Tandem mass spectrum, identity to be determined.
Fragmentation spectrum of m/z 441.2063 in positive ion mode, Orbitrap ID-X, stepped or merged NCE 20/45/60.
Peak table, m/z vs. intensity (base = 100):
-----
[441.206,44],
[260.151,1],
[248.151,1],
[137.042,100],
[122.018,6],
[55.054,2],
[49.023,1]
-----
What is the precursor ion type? [M+H]+
Molecular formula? C22H28N6O2S
Canonical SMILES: CSc1ccc(CNC(=O)Cn2nc3c(N4CC(C)CC(C)C4)nccn3c2=O)cc1
